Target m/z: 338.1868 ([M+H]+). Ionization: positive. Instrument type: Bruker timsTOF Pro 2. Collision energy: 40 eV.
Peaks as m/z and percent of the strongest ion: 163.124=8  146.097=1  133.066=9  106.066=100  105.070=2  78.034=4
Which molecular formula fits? C20H23N3O2. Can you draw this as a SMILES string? CC(c1ccccn1)N(C(=O)NC1CCc2c(O)cccc21)C1CC1. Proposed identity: 1-cyclopropyl-3-(4-hydroxy-2,3-dihydro-1H-inden-1-yl)-1-[1-(pyridin-2-yl)ethyl]urea.
